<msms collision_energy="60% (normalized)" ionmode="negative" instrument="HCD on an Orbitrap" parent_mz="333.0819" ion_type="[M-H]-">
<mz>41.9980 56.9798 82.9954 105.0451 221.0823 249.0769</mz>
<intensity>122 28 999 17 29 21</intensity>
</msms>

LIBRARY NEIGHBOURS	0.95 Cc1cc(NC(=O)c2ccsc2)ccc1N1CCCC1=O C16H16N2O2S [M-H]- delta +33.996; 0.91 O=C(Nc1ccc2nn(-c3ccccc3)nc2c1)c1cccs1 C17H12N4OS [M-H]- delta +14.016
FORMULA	C18H14N4OS
RDBE	14
SMILES	Cc1c(-c2cccc(NC(=O)c3cccs3)c2)nc2ncccn12
